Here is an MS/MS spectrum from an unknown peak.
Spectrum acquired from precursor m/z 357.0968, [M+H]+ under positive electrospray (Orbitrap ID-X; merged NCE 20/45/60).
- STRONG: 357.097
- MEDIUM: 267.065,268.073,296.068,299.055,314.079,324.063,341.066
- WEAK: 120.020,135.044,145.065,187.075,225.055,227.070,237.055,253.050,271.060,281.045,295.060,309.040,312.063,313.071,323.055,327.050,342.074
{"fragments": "341.066 C18H13O7+, 324.063 C18H12O6+, 314.079 C17H14O6+, 313.071 C17H13O6+, 299.055 C16H11O6+, 296.068 C17H12O5+, 268.073 C16H12O4+, 267.065 C16H11O4+", "formula": "C19H16O7", "rdbe": "12", "smiles": "COc1ccc(-c2oc3cc4c(c(OC)c3c(=O)c2OC)OCO4)cc1"}
